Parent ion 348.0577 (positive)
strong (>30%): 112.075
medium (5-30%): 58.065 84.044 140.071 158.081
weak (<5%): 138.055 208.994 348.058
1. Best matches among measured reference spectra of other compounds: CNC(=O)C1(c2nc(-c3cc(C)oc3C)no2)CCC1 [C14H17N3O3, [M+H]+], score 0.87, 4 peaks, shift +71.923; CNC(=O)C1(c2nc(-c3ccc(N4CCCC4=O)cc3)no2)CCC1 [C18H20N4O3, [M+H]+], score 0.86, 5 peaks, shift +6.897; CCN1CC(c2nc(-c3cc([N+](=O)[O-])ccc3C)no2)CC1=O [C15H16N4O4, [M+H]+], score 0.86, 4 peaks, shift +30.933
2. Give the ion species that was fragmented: [M+H]+
3. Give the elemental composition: C16H14ClN3O2S
4. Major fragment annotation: 112.075 C6H10NO+; 84.044 C4H6NO+; 58.065 C3H8N+
5. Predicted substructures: lactam; benzene ring; thiophene; aryl chloride
6. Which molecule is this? 4-[3-(3-chloro-1-benzothiophen-2-yl)-1,2,4-oxadiazol-5-yl]-1-ethylpyrrolidin-2-one
7. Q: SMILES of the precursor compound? CCN1CC(c2nc(-c3sc4ccccc4c3Cl)no2)CC1=O
8. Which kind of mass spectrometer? Orbitrap ID-X
9. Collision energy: 20% (normalized)
